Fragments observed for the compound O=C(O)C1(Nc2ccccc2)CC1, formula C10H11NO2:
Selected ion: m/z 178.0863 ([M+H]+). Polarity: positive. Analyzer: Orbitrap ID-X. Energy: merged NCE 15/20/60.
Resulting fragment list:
Dominant [over 30%] at m/z 132.0806 [C9H10N+].
Intermediate [5 to 30%] at m/z 86.0033 95.0488 106.9999 115.0539 [C9H7+] 117.0569 [C8H7N+] 130.0648 [C9H8N+] 131.0726 [C9H9N+] 178.0864 [C10H12NO2+].
Minor [up to 5%] at m/z 77.0383 [C6H5+] 79.0538 [C6H7+] 91.0539 93.0570 [C6H7N+] 105.0695 137.0016 160.0756 [C10H10NO+].
